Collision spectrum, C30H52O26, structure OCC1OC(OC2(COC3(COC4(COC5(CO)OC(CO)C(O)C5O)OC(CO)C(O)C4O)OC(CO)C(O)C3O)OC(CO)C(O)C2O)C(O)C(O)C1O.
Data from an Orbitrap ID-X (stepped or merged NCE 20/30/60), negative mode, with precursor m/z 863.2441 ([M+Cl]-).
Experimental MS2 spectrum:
MID, 5-30%: m/z 827.2679 [C30H51O26-] 323.0981 [C12H19O10-] 113.0240 [C5H5O3-]
HIGH, >30%: m/z 179.0558 [C6H11O6-] 101.0240 [C4H5O3-] 89.0239 [C3H5O3-] 71.0134 [C3H3O2-] 59.0134 [C2H3O2-]
